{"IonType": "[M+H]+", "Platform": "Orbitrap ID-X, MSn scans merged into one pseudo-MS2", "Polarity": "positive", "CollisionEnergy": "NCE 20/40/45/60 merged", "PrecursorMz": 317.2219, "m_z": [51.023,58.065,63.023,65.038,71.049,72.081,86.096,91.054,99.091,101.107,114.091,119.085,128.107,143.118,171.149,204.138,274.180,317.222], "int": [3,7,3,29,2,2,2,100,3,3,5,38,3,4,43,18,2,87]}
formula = C19H28N2O2
fragments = 204.138 C13H18NO+; 171.149 C9H19N2O+; 143.118 C7H15N2O+; 119.085 C9H11+; 114.091 C6H12NO+; 91.054 C7H7+; 65.038 C5H5+; 58.065 C3H8N+
smiles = CCC(C(=O)N1CCCN(C2CCOC2)CC1)c1ccccc1
